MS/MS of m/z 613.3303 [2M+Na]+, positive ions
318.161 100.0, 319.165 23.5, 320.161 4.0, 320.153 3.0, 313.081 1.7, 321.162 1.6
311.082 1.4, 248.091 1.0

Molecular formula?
C15H25N3OS
Assigned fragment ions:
318.161 C15H25N3NaOS+
Calc. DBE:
5
Instrument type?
Bruker timsTOF Pro 2
Collision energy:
20/40/60 eV combined
Collision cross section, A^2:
251.0
